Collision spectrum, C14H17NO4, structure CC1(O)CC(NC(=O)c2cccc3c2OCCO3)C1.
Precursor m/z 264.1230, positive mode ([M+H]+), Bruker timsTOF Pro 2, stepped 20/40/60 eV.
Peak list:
Big peaks: [163.0398]
Mid-size peaks: [107.0135; 246.1127; 77.0389]
Small peaks: [107.0501; 135.0450; 79.0546; 121.0290]
